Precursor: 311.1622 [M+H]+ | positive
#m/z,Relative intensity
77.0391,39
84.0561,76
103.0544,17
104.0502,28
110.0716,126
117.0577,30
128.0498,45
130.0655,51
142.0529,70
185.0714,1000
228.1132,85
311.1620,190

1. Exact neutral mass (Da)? 310.1542
2. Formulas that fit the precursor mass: C13H19FN6O2 (-1.4 ppm), C16H18N6O (+2.3 ppm), C8H19F5N6O (+2.8 ppm), C12H24ClFN4O2 (-7.3 ppm), C13H28ClN2O2P (-8.9 ppm); 33 CHNOPSFCl formulas within 10 ppm
3. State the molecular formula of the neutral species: C16H18N6O
4. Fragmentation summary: 228.1132 C13H14N3O+; 185.0714 C11H9N2O+; 110.0716 C5H8N3+
5. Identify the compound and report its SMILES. c1c(C)c(C(=O)NC(C)c2nncn2C)nn1-c1ccccc1
6. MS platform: Bruker timsTOF Pro 2
7. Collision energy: stepped 20/40/60 eV
8. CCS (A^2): 181.7
